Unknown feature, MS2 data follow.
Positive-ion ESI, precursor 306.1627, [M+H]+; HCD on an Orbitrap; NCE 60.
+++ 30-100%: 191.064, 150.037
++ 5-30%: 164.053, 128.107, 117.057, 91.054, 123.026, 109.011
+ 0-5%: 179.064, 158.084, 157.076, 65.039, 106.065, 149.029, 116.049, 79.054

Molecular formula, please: C16H23N3OS. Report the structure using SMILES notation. Cc1nc(C)c2c(C)c(CNCC3CCCCO3)sc2n1.
